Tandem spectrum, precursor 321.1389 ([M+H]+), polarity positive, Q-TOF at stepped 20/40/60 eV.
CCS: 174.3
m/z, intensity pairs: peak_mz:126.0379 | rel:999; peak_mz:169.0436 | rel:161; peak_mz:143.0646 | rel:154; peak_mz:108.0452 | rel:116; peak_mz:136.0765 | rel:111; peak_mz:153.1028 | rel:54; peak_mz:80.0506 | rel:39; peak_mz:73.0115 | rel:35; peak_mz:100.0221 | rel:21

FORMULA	C15H20N4O2S
SMILES	CCOc1ncccc1CNC(=O)NC(C)c1nc(C)cs1
NAME	1-[(2-ethoxypyridin-3-yl)methyl]-3-[1-(4-methyl-1,3-thiazol-2-yl)ethyl]urea
